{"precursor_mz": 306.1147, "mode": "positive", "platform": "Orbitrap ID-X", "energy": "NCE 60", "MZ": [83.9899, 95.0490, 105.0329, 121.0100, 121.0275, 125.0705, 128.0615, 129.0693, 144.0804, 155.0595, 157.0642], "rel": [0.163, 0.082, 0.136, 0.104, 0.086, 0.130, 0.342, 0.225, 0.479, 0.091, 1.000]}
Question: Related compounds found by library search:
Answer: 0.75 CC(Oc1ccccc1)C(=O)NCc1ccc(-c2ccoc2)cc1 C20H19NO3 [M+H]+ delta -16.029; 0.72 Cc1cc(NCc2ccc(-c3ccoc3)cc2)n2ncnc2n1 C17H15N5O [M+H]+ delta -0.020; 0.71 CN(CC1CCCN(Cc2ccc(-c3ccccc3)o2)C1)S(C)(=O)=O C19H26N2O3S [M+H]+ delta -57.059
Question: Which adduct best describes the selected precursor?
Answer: [M+H]+
Question: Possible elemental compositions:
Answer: C9H13F6N5 (-0.3 ppm), C9H22ClFN3O3P (+0.9 ppm), C16H19NO3S (-3.7 ppm), C14H13F2N5O (-4.6 ppm), C8H21ClFN5O2S (-4.7 ppm); 21 CHNOPSFCl formulas within 5 ppm
Question: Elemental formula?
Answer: C16H19NO3S
Question: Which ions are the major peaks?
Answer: 157.0642 C11H9O+; 144.0804 C10H10N+; 128.0615 C10H8+
Question: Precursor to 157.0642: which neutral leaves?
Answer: C5H11NO2S
Question: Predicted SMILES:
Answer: CSCCC(NCc1ccc(-c2ccccc2)o1)C(=O)O
